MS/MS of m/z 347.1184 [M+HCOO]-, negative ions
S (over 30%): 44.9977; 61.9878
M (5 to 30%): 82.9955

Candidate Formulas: C15H18N4OS (+0.2 ppm), C11H21ClF2N2O3 (-2.2 ppm), C9H21Cl2FN6 (+4.4 ppm); 19 CHNOPSFCl formulas within 5 ppm
Formula: C15H18N4OS
Smiles: CC(NC(=O)N1Cc2ccccc2CC1C)c1csnn1
Instrument: Orbitrap ID-X
Collision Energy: NCE 60
